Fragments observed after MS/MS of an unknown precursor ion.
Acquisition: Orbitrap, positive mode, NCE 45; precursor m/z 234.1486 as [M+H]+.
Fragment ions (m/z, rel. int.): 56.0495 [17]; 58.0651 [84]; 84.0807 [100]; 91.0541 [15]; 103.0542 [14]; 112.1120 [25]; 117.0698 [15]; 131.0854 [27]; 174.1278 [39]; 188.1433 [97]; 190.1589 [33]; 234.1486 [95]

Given [M+H]+, one obtains M = 234.1486 - 1.0073 = 233.1413 Da.
5 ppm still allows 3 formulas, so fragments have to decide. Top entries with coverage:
C14H19NO2 -1.1 ppm, 100%
C9H20ClN5 +2.6 ppm, 49%
C7H19N7S -4.0 ppm, 49%
Peak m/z 188.1433 is consistent with C13H18N+, a subformula of C14H19NO2 but not of C9H20ClN5.
With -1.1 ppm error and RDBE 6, C14H19NO2 fits the fragments better than the alternatives.
Which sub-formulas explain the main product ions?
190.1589 C13H20N+, loss of carbon dioxide (CO2)
188.1433 C13H18N+, loss of formic acid (or H2O + CO) (CH2O2)
174.1278 C12H16N+, loss of C2H4O2
131.0854 C10H11+, loss of C4H9NO2
112.1120 C7H14N+, loss of C7H6O2
84.0807 C5H10N+, loss of C9H10O2; tetrahydropyridinium (piperidine type)
58.0651 C3H8N+, loss of C11H12O2
Putative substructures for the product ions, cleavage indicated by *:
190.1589 *C1(c2ccccc2)CCN(CC)CC1
188.1433 *C1(c2ccccc2)CCN(CC)CC1
174.1278 *CN1CCC(*)(c2ccccc2)CC1
112.1120 *C1(*)CCN(CC)CC1
Compound: CCN1CCC(C(=O)O)(c2ccccc2)CC1; Formula: C14H19NO2
